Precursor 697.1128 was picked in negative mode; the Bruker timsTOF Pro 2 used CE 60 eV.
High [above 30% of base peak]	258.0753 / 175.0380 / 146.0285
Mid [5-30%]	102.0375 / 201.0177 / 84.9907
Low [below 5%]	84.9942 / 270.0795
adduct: [2M-H]-
formula: C14H14F3NO4S
fragments: 146.0285 C5H8NO2S-, 102.0375 C4H8NS-, 84.9907 CF3O-
groups: carboxylic acid; amide; thioether; benzene ring; trifluoromethyl
smiles: O=C(Cc1ccc(OC(F)(F)F)cc1)NC1(C(=O)O)CCSC1
